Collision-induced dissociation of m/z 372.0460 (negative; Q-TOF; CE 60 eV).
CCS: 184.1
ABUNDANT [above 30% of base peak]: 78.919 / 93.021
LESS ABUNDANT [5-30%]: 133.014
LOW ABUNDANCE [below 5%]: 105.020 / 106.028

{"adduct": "[M-H]-", "neutral_mass": "373.0538", "formula": "C16H16BrN5O", "diagnostic_ions": "78.919 = bromide", "smiles": "N#Cc1ncn(CC(=O)N2CCC(c3ccccc3Br)CC2)n1"}
